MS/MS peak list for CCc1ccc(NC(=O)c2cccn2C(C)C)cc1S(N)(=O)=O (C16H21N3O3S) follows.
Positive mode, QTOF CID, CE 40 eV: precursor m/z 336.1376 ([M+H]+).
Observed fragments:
136.0766 (100, C8H10NO+), 120.0818 (46, C8H10N+), 118.0661 (4, C8H8N+), 110.0973 (11, C7H12N+), 103.0551 (2, C8H7+), 94.0295 (68, C5H4NO+), 68.0501 (11, C4H6N+)
